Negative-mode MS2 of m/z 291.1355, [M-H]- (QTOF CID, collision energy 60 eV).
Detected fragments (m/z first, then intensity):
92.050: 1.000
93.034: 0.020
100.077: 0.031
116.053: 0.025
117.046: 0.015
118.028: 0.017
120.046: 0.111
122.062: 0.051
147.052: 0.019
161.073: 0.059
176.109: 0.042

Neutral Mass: 292.1423
Precursor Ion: C15H19N2O4-
Fragments: 176.109 C11H14NO-, 161.073 C9H9N2O-, 122.062 C7H8NO-, 120.046 C7H6NO-, 100.077 C5H10NO-, 92.050 C6H6N-
Formula: C15H20N2O4
Rdbe: 7
Groups: carboxylic acid, amide, benzene ring
Smiles: C(=O)(NC(C)C(=O)O)c1ccc(NC(=O)CC(C)C)cc1
